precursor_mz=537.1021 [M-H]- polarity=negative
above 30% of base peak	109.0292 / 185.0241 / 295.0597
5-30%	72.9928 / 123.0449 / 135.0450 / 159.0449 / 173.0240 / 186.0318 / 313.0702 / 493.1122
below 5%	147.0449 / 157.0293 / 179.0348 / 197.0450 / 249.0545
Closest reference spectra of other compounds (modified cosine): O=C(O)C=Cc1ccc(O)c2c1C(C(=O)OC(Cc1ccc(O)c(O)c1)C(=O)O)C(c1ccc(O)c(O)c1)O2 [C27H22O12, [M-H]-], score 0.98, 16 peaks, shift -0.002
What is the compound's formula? C27H22O12
Fragment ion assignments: 295.0597 C17H11O5-; 185.0241 C11H5O3-; 109.0292 C6H5O2-
Biosynthetic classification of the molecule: Shikimates and Phenylpropanoids; Lignans
In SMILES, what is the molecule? O=C(C=Cc1ccc(O)c2c1C(C(=O)O)C(c1ccc(O)c(O)c1)O2)OC(Cc1ccc(O)c(O)c1)C(=O)O
Exam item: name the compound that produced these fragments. Lithospermic acid
The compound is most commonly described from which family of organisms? Lamiaceae
MS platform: Orbitrap ID-X
Collision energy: NCE 15/20/60 merged
